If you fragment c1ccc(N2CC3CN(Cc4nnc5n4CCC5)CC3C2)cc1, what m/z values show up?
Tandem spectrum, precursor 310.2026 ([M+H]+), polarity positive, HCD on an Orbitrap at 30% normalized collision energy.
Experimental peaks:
(58.065 0.81) (120.081 0.17) (201.138 1.00) (310.202 0.29)
